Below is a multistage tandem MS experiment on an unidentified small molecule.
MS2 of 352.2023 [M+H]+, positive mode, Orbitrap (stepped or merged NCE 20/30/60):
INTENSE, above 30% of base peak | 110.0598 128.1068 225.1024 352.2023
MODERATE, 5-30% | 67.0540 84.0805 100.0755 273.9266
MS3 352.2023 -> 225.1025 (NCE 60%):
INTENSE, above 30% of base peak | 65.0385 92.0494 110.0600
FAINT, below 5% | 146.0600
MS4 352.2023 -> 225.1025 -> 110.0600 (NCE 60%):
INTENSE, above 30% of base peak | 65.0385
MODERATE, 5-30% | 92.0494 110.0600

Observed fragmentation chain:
C21H26N3O2+ -(C7H13NO)-> C14H13N2O+ -(C8H5N)-> C6H8NO+
Elemental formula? C21H25N3O2. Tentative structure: Cc1ccc(Cc2ccccn2)cc1NC(=O)N1CCOC2(CCC2)C1.
